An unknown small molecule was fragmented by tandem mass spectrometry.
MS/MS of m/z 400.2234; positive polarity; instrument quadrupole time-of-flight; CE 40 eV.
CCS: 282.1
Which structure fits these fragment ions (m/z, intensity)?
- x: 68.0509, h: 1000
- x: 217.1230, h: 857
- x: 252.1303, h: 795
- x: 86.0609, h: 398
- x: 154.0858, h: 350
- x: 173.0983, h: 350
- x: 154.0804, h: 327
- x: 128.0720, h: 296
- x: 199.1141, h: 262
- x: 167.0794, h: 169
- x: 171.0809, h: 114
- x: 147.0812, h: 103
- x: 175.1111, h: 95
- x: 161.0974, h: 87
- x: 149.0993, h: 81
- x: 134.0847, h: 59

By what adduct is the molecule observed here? [M+H]+. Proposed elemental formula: C22H29N3O4. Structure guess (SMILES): CCc1nnc(C2CC(O)CN2C(=O)CCCOc2ccc3c(c2)CCCC3)o1.
